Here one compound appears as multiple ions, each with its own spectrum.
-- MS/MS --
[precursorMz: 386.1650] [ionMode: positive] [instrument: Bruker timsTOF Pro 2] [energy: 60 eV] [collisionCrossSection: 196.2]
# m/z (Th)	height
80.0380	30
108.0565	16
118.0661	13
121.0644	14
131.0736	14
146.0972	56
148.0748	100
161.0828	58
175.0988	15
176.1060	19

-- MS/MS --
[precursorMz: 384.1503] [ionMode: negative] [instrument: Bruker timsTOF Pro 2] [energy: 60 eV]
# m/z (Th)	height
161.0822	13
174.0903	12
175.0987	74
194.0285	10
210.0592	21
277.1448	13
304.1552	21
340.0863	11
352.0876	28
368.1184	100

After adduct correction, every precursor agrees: 385.1577 from 386.1650 as [M+H]+, 385.1576 from 384.1503 as [M-H]-.
{"formula": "C19H23N5O2S", "fragments": "from the [M-H]- precursor, 368.1184 C18H18N5O2S-, 340.0863 C16H14N5O2S-, 210.0592 C10H12NO2S-, 175.0987 C9H11N4-, 161.0822 C8H9N4-", "smiles": "CC(C)c1nnc2ccc(NS(=O)(=O)c3ccc4c(c3)N(C)CCC4)cn12"}
